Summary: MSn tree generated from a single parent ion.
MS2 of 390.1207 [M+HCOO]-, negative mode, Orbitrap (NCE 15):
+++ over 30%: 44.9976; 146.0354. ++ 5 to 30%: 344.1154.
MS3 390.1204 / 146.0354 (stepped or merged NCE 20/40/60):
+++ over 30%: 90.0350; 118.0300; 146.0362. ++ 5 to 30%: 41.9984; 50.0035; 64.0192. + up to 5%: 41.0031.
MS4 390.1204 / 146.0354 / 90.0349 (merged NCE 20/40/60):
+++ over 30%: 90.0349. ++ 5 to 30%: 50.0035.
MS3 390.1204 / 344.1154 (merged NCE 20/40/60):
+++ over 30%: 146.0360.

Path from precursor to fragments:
C20H16N5O4-, minus C13H12N2O3 gives C7H4N3O-, minus CN2O gives C6H4N-
C20H16N5O4-, minus CH2O2 gives C19H14N5O2-
Q: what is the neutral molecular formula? C19H15N5O2
Annotated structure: O=C(NCCn1nnc2ccccc2c1=O)c1ccc2ncccc2c1
